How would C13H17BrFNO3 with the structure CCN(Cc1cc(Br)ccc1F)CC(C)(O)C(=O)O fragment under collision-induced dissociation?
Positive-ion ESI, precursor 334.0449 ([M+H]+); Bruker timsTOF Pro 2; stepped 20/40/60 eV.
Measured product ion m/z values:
dominant, >30%: [186.9560 [C7H5BrF+], 108.0378 [C7H5F+], 334.0455 [C13H18BrFNO3+], 244.0138 [C10H12BrFN+]]
intermediate, 5-30%: [107.0299 [C7H4F+]]
minor, <5%: [100.0765 [C5H10NO+]]
Collision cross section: 162.5
